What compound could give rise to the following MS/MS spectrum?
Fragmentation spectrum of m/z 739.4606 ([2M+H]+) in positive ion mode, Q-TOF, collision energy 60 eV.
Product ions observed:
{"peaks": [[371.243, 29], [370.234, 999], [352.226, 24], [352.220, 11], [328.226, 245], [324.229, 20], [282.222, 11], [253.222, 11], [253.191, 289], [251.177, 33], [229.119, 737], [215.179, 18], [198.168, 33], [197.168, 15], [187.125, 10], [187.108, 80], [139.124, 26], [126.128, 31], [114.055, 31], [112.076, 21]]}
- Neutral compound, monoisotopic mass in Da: 369.2264
- What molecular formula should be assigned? C18H31N3O5
- Structural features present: carboxylic acid; amide; tertiary amine; morpholine
- Canonical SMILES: CC(=O)N(CC(=O)O)CC1CN(CC(=O)NC2CCC(C)CC2)CCO1
